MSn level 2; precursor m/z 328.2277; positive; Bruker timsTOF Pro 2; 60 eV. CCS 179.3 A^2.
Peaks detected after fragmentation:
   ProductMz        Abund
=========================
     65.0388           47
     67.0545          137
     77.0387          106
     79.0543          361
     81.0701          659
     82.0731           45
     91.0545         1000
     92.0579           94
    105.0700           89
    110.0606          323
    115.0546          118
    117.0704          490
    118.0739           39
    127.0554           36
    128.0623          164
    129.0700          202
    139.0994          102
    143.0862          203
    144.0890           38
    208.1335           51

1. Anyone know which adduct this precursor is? [M+H]+
2. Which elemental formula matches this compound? C21H29NO2
3. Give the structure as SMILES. O=C(NC1CCC(O)CC1)C1(Cc2ccccc2)CC2CCC1C2
4. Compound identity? 2-benzyl-N-(4-hydroxycyclohexyl)bicyclo[2.2.1]heptane-2-carboxamide
